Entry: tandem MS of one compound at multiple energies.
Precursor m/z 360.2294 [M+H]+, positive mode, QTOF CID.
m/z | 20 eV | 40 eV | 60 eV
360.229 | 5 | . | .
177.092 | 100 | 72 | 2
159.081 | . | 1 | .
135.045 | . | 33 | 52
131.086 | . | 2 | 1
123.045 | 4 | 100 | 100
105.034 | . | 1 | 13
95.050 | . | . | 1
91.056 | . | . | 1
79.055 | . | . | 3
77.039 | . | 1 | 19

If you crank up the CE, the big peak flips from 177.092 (C11H13O2+) to 123.045 (C7H7O2+).
Fragments: 177.092 C11H13O2+, 135.045 C8H7O2+, 123.045 C7H7O2+, 105.034 C7H5O+, 77.039 C6H5+
Formula: C20H29N3O3
Smiles: CC(C)N1C(=O)NC2CN(Cc3ccc4c(c3)OCCCCO4)CCC21
